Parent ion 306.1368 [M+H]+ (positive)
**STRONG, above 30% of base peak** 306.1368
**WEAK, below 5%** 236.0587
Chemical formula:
C16H20ClN3O
Note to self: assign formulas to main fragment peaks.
236.0587 C11H11ClN3O+
Deduced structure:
Cc1c(Cl)cccc1-n1ccnc(NCCC(C)C)c1=O
Instrument:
Orbitrap ID-X
Energy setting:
NCE 20%
